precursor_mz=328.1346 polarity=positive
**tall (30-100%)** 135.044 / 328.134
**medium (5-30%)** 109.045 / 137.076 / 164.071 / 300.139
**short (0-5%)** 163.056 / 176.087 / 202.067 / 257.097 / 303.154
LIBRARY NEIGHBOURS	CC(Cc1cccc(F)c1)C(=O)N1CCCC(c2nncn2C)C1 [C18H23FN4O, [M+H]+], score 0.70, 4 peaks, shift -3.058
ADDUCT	[M+H]+
NEUTRAL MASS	327.1271
FORMULA	C19H18FNO3
DIAGNOSTIC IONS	109.045 = fluorobenzyl
SMILES	CN(Cc1ccc(C(=O)O)cc1)C(=O)C1(c2ccccc2F)CC1
INSTRUMENT	Bruker timsTOF Pro 2
COLLISION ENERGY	20 eV
CCS	175.1
